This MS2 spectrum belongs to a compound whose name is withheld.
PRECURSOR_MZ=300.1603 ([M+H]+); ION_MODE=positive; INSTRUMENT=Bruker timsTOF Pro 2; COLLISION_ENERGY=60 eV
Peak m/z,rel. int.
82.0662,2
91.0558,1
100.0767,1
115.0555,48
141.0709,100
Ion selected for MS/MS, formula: C18H22NO3+. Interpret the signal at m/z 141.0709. C11H9+. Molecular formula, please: C18H21NO3. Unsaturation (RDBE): 9. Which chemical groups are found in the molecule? amide; alcohol; methoxy; benzene ring; pyrrolidine. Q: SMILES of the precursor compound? COC1CC(CO)N(C(=O)Cc2cccc3ccccc23)C1.
